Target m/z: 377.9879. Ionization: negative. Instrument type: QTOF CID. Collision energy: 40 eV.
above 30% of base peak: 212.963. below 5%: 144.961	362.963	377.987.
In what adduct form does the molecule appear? [M-H]-
Formulas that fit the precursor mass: C11H8ClF2N5O4S (-0.5 ppm), C16H11Cl2N3O2S (+0.7 ppm), C9H10ClF3N3O6P (+1.0 ppm), C13H6ClN5O7 (-1.1 ppm); 165 CHNOPSFCl formulas within 10 ppm
Which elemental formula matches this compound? C16H11Cl2N3O2S
Identify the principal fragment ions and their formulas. 144.961 C6H3Cl2-
Connectivity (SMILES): COc1cccc(-c2nsc(NC(=O)c3cc(Cl)ccc3Cl)n2)c1
